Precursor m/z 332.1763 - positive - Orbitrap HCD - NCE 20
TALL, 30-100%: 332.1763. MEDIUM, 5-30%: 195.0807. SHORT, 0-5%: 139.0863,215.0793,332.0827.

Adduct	[M+H]+
Neutral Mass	331.1685
Formula	C21H21N3O
Precursor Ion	C21H22N3O+
Groups	amide; benzene ring; pyrazole
Smiles	Cn1nc2c(c1NC(=O)c1ccc(Cc3ccccc3)cc1)CCC2
